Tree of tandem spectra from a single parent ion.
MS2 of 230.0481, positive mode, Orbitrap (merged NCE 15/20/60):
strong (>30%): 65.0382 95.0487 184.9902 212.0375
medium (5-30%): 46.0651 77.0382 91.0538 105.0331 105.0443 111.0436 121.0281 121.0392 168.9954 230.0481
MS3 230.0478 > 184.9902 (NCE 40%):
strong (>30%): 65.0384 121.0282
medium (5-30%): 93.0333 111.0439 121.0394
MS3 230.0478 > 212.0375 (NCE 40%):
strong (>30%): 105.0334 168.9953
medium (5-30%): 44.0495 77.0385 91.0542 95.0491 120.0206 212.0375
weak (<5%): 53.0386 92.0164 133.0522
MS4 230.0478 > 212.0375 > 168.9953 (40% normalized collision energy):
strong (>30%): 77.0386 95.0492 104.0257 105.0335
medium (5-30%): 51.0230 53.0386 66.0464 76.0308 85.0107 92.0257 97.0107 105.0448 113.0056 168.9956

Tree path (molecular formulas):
C9H12NO4S+ -(C2H7N)-> C7H5O4S+
C9H12NO4S+ -(H2O)-> C9H10NO3S+ -(C2H5N)-> C7H5O3S+
- Note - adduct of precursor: [M+H]+
- Elemental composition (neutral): C9H11NO4S
- Predicted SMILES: CN(C)S(=O)(=O)c1ccccc1C(=O)O
